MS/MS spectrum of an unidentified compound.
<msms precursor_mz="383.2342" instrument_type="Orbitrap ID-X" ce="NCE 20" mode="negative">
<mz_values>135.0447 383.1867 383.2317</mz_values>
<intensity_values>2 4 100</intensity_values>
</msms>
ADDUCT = [M-H]-
FORMULA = C23H32N2O3
CLASS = Isoindoles
SMILES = CC1CCC2C(C)(C)C(O)CCC2(C)C12Cc1c(O)cc3c(c1O2)C(N)=NC3
